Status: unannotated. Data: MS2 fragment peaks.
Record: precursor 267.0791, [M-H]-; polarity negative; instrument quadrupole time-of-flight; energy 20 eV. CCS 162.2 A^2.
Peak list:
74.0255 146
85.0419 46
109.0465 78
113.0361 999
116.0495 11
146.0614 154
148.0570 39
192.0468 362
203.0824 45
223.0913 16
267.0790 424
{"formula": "C12H13FN2O4", "smiles": "Cc1ccc(F)c(C(=O)NCC(=O)NCC(=O)O)c1"}
